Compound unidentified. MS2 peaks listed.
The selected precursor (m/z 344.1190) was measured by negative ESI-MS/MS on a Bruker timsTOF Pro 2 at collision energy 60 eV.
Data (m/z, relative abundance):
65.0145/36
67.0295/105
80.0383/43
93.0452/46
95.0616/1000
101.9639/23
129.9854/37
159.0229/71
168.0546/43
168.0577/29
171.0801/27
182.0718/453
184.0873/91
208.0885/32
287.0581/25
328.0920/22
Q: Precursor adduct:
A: [M-H]-
Q: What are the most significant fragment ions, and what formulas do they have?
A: 159.0229 C5H7N2O2S-; 95.0616 C5H7N2-; 93.0452 C5H5N2-; 80.0383 C4H4N2-; 67.0295 C3H3N2-; 65.0145 C3HN2-
Q: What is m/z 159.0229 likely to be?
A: C5H7N2O2S-
Q: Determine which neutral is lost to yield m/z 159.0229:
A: C11H11N3
Q: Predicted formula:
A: C16H19N5O2S
Q: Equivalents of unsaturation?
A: 10
Q: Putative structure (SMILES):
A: CCn1cc(S(=O)(=O)Nc2cc(-c3ccccc3C)nn2C)cn1
